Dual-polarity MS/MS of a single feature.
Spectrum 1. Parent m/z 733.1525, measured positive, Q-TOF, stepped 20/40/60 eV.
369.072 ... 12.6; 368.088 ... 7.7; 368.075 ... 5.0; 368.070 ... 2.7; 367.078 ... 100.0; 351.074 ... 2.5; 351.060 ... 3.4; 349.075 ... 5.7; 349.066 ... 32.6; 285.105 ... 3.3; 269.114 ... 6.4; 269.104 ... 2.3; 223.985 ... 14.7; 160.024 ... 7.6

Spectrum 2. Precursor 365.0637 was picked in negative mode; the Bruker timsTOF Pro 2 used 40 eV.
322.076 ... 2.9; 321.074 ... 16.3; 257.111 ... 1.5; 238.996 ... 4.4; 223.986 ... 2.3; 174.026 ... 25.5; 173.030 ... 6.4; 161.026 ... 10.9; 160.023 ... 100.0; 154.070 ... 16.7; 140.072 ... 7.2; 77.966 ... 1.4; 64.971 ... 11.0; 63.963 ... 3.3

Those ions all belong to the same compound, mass 366.0726 from 733.1525 as [2M+H]+; 366.0710 from 365.0637 as [M-H]-.
1. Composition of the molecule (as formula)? C16H18N2O4S2
2. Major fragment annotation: from the [M-H]- precursor, 321.074 C15H17N2O2S2-; 238.996 C9H7N2O2S2-; 160.023 C9H6NS-; 140.072 C7H10NO2-; 64.971 HO2S-
3. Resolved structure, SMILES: O=C(O)CC1CCCN(S(=O)(=O)c2csc(-c3ccccc3)n2)C1
